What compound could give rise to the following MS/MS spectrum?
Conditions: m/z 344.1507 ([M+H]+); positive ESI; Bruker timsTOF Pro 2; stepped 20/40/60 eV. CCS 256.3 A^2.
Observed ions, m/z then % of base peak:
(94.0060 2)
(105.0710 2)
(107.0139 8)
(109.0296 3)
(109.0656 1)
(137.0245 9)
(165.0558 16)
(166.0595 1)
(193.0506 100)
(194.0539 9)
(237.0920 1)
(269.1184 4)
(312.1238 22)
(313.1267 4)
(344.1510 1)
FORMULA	C19H21NO5
SMILES	c1cccc(CNC(=O)c2cc(OC)c3c(c2)OCCO3)c1COC
